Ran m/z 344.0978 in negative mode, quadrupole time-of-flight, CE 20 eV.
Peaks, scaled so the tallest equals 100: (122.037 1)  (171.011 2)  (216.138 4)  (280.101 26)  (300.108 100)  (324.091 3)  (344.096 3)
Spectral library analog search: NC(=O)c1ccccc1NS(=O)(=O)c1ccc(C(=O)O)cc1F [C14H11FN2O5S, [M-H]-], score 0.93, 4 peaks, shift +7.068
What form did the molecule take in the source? [M-H]-
Predicted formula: C15H20FNO5S
Write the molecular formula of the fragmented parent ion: C15H19FNO5S-
Structural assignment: Cc1cc(C(=O)O)c(F)c(S(=O)(=O)N2CC(C)C(C)(CO)C2)c1
